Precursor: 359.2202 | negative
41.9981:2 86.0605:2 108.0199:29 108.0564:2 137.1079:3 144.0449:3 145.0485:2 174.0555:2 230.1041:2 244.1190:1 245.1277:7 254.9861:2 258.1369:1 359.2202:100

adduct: [M-H]-
formula: C18H28N6O2
fragments: 108.0199 C4H2N3O-
groups: amide; tertiary amine; morpholine; pyrazole
smiles: Cn1cc(C(=O)Nc2cnn(CCN3CCOCC3)c2)c(C(C)(C)C)n1
instrument: Orbitrap ID-X
collision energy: NCE 20/45/60 merged
